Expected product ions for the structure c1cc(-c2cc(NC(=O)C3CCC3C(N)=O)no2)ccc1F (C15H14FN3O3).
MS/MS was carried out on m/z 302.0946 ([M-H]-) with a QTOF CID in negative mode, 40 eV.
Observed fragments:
(95.030 5) [C6H4F-],(124.040 10) [C6H6NO2-],(149.028 3),(176.039 100) [C9H5FN2O-],(177.047 83) [C9H6FN2O-],(257.038 3) [C13H6FN2O3-]
Collision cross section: 173.1
